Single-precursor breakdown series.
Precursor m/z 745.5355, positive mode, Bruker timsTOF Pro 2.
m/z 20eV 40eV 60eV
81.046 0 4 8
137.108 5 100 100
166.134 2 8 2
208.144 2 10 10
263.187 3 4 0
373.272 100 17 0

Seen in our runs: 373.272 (C20H33N6O+) tops the low-energy scan, 137.108 (C8H13N2+) tops the high-energy scan.
adduct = [2M+H]+
fragments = 373.272 C20H33N6O+; 208.144 C11H18N3O+; 137.108 C8H13N2+
formula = C20H32N6O
smiles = n1cc(CNCC2CC(=O)N(C)C2c2c(C)nn(C)c2C)cn1CC(C)C
